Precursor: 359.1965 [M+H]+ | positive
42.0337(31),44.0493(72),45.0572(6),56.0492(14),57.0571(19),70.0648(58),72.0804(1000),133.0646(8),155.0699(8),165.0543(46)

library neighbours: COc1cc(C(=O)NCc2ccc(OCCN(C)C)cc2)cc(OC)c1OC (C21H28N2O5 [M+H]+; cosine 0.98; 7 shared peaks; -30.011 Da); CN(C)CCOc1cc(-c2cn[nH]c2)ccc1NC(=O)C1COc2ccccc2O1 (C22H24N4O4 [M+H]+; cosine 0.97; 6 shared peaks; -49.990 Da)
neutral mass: 358.1893
candidate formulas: C20H26N2O4 (-0.1 ppm), C11H28FN6O4P (-0.4 ppm), C13H26N8O2S (-2.0 ppm), C14H27N6O3P (+2.8 ppm); 28 CHNOPSFCl formulas within 5 ppm
formula: C20H26N2O4
precursor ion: C20H27N2O4+
fragments: 72.0804 C4H10N+, 70.0648 C4H8N+, 44.0493 C2H6N+
smiles: COc1ccc(C(=O)NCc2ccc(OCCN(C)C)cc2)cc1OC
name: Itopride
instrument: Orbitrap ID-X
collision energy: NCE 60
